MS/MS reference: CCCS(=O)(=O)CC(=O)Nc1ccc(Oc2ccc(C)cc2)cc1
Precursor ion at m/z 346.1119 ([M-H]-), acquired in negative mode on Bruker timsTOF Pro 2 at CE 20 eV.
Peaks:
78.986 305
121.032 999
147.012 80
346.111 225
Collision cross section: 201.4
